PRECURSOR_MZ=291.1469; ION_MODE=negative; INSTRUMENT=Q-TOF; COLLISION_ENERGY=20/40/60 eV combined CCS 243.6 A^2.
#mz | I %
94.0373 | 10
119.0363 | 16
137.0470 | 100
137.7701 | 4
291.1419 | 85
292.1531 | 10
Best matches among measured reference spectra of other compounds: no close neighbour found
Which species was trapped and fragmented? [M-H]-
Best-fit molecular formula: C14H20N4O3
Anyone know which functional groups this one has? carboxylic acid, amide
Putative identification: 3-[(3-aminopyrazin-2-yl)formamido]-2-cyclohexylpropanoic acid
Structure, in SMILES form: Nc1nccnc1C(=O)NCC(C(=O)O)C1CCCCC1
